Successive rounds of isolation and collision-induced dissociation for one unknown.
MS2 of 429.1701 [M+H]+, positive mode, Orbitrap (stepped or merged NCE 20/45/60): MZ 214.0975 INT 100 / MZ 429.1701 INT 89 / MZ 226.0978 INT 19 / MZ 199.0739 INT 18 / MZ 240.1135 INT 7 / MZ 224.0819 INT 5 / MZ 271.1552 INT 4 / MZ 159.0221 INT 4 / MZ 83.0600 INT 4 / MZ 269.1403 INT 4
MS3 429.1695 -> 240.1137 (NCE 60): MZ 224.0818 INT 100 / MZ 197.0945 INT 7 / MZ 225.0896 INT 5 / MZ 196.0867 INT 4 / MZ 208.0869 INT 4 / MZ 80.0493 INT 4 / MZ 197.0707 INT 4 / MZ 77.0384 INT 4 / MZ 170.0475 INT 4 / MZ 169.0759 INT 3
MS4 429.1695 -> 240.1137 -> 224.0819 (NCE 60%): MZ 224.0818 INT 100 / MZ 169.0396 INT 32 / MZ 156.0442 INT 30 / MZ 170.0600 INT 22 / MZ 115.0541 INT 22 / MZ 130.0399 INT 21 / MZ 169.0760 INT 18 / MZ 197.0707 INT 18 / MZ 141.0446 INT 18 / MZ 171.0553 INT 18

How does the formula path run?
C20H25N6O3S+ -(C6H11N3O2S)-> C14H14N3O+ -(CH4)-> C13H10N3O+
formula: C20H24N6O3S
smiles: COc1ccccc1-c1ccc(N2CC(N(C)S(=O)(=O)c3c(C)n[nH]c3C)C2)nn1
